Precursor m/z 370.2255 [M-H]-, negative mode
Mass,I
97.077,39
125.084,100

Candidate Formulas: C20H29N5O2 (+1.8 ppm), C16H34FNO7 (+2.3 ppm), C15H30ClN9 (+4.1 ppm), C15H27F2N9 (-8.0 ppm); 30 CHNOPSFCl formulas within 10 ppm
Formula: C20H29N5O2
Rdbe: 9
Name: 2-(5-tert-butyl-1H-1,2,3,4-tetrazol-1-yl)-N-[1-(4-methoxyphenyl)cyclopentyl]propanamide
Smiles: COc1ccc(C2(NC(=O)C(C)n3nnnc3C(C)(C)C)CCCC2)cc1
Instrument: Bruker timsTOF Pro 2
Collision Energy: 60 eV
Ccs: 190.3
